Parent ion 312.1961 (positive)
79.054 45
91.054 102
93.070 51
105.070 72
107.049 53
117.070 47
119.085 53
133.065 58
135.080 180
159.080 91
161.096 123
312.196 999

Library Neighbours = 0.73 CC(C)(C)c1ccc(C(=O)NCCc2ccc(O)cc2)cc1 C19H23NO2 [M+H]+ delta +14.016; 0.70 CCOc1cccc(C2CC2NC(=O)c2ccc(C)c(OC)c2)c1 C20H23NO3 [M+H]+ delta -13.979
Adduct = [M+H]+
Formula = C20H25NO2
Class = Steroids and steroid derivatives / Oxosteroids
Smiles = CC12CCC3=C4CCC(=O)C=C4CCC3C1CCC2(O)CC#N
Name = Dienogest
Instrument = Orbitrap ID-X, MSn scans merged into one pseudo-MS2
Collision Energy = NCE 15/20/40/60 merged
